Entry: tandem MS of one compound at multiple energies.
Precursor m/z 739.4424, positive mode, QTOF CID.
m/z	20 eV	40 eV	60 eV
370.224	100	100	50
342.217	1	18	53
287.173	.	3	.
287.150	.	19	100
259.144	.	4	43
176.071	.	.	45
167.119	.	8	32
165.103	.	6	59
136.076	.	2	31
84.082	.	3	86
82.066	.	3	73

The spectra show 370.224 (C20H28N5O2+) as the strongest signal at low energy, with 287.150 (C15H19N4O2+) taking its place at high energy.
Ionization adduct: [2M+H]+. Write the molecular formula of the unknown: C20H27N5O2. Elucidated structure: Cc1c(C(=O)N2CCC(Oc3ccccc3)CC2)nnn1C1CCNCC1.
